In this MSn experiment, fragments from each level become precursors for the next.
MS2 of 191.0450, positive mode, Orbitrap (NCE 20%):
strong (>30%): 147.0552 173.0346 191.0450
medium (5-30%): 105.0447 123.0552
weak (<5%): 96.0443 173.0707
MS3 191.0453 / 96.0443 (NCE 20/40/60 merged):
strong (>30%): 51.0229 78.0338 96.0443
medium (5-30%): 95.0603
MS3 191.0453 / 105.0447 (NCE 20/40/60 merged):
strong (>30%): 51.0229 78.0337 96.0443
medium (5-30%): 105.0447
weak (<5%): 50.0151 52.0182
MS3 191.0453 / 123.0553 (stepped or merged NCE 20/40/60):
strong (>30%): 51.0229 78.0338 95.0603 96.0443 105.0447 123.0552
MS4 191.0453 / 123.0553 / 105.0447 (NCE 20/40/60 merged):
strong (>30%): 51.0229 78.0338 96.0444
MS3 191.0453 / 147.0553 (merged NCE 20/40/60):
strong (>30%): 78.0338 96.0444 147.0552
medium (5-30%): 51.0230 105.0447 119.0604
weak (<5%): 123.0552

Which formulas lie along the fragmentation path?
C9H7N2O3+, minus CO2 gives C8H7N2O+
What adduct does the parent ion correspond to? [M+H]+
Proposed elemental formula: C9H6N2O3
Translate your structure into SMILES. O=C(O)c1cnc2ccccn2c1=O
